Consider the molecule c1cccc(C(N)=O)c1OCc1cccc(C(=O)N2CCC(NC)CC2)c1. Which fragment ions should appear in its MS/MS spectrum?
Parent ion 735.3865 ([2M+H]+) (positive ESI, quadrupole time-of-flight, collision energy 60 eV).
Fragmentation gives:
# m/e;relative abundance;ion
70.0655;40.4;C4H8N+
82.0654;16.2;C5H8N+
84.0812;4.8;C5H10N+
96.0814;25.0;C6H10N+
119.0499;78.6;C8H7O+
148.0767;15.5;C9H10NO+
162.0921;14.6;C10H12NO+
200.1072;12.9;C13H14NO+
202.1230;13.1;C13H16NO+
231.1500;100.0;C14H19N2O+
237.0562;7.4;C15H9O3+
248.1762;32.4;
254.0818;15.8;C15H12NO3+
268.0971;43.4;C16H14NO3+
285.1238;33.0;C16H17N2O3+
294.1506;4.7;C19H20NO2+
351.1712;20.2;C21H23N2O3+
368.1980;78.0;C21H26N3O3+
